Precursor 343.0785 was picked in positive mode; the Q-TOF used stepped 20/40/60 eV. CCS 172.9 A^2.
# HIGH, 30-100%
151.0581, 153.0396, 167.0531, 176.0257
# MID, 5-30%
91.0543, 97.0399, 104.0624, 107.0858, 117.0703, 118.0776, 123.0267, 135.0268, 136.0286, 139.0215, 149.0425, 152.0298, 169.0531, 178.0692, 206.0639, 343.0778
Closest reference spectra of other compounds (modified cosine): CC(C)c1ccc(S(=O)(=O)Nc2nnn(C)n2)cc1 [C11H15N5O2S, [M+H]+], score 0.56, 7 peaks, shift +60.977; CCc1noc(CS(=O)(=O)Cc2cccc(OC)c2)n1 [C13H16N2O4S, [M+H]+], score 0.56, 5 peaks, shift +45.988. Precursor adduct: [M+H]+. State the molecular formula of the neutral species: C14H18N2O4S2. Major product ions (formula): 167.0531 C9H11OS+; 152.0298 C8H8OS+; 151.0581 C9H11S+; 117.0703 C9H9+; 104.0624 C8H8+. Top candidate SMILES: CC(C)c1ccc(S(=O)Cc2nc(CS(C)(=O)=O)no2)cc1.
